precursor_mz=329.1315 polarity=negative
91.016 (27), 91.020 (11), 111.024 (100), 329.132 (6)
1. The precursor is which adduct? [M-H]-
2. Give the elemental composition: C18H19FN2O3
3. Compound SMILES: O=C(Nc1cccc(CN2CCOCC2)c1)c1c(O)cccc1F
4. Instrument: Bruker timsTOF Pro 2
5. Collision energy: 40 eV
6. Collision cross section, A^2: 197.0
